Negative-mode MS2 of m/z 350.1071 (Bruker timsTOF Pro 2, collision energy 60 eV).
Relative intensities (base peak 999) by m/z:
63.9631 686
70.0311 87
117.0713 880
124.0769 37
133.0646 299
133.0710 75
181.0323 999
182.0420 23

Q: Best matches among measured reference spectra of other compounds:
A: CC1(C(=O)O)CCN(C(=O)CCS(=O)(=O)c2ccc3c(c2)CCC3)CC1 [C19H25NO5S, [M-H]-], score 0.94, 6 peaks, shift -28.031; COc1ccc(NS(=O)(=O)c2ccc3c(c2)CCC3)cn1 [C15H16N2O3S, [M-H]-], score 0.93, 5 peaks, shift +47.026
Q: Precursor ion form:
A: [M-H]-
Q: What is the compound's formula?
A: C17H21NO5S
Q: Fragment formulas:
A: 181.0323 C9H9O2S-; 117.0713 C9H9-; 63.9631 O2S-
Q: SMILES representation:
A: O=C(O)C1CCN(C(=O)CCS(=O)(=O)c2ccc3c(c2)CCC3)C1
Q: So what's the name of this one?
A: 1-[3-(2,3-dihydro-1H-indene-5-sulfonyl)propanoyl]pyrrolidine-3-carboxylic acid
